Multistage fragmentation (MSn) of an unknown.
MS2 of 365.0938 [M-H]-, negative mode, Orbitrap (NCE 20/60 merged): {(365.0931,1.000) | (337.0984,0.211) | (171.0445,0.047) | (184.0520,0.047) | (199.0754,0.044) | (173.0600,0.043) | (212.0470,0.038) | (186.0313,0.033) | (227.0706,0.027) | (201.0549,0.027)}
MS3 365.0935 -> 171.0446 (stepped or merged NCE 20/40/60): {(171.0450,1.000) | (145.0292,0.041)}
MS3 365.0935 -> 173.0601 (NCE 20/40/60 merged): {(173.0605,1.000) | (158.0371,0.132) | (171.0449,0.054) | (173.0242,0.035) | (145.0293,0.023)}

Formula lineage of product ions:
C22H18ClO3- -(C11H11ClO)-> C11H7O2-
C22H18ClO3- -(C11H9ClO)-> C11H9O2-
1. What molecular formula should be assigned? C22H19ClO3
2. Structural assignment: O=C1C(=O)c2ccccc2C(O)=C1C1CCC(c2ccc(Cl)cc2)CC1
3. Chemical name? Atovaquone
